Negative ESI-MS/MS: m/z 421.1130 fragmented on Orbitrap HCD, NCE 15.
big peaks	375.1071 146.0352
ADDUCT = [M+HCOO]-
FORMULA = C18H15F3N4O2
FRAGMENTS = 375.1071 C18H14F3N4O2-
SMILES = c1(NC(=O)CCCn2nnc3ccccc3c2=O)ccc(C(F)(F)F)cc1
